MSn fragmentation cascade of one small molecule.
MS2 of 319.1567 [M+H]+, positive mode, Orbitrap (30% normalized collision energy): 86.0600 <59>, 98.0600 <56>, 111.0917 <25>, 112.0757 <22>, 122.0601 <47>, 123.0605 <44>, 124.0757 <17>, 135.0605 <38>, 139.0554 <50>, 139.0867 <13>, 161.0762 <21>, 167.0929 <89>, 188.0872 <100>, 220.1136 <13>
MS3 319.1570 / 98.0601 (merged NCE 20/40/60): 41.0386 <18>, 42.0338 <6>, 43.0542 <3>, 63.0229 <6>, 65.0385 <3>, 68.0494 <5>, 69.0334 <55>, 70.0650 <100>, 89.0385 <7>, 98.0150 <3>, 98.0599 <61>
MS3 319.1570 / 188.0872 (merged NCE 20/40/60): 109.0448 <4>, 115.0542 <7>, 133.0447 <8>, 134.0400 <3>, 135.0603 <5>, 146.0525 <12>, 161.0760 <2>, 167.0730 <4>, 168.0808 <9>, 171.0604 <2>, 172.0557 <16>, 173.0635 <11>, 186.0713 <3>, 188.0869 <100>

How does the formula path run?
C16H20FN4O2+, minus C11H12FN3O gives C5H8NO+
Question: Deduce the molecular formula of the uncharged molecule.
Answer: C16H19FN4O2
Question: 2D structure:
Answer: n1nn(CC(O)c2ccc(F)cc2C)cc1CN1CCCC1=O
